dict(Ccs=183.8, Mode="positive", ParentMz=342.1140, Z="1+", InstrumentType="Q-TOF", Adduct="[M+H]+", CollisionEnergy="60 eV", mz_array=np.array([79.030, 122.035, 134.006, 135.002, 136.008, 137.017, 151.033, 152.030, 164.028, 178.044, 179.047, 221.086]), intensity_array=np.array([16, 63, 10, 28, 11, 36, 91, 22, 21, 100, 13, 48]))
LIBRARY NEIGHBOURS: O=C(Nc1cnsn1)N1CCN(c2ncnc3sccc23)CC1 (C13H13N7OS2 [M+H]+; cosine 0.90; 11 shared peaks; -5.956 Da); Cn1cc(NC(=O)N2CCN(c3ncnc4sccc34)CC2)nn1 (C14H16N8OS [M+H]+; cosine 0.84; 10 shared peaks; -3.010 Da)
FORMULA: C15H15N7OS
SMILES: c1nccc(NC(=O)N2CCN(c3ncnc4sccc34)CC2)n1
